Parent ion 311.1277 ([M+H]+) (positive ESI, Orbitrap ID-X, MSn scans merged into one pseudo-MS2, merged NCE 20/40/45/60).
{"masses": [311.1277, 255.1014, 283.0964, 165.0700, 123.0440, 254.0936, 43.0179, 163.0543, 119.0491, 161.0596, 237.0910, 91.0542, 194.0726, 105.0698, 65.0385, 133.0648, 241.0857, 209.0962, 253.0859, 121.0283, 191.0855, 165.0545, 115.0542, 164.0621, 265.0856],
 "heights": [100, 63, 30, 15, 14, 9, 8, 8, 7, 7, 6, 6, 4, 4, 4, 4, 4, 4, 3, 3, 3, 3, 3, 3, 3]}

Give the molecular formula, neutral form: C19H18O4
What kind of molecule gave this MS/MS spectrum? Cycloheptafurans
Suggested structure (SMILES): CCOc1cc(-c2ccc(O)cc2)cc(=O)c2c(C)oc(C)c12
